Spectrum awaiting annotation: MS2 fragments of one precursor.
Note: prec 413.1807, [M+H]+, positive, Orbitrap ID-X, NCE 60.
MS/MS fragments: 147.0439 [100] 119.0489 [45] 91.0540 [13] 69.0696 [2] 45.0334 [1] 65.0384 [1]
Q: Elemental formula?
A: C20H28O9
Q: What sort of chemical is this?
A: Fatty acyl glycosides
Q: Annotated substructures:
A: ester, phenol, alcohol, glycoside, benzene ring
Q: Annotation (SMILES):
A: CC(CC(C)OC1OC(CO)C(O)C(O)C1O)OC(=O)C=Cc1ccc(O)cc1
Q: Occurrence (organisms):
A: Vaccinium myrtillus
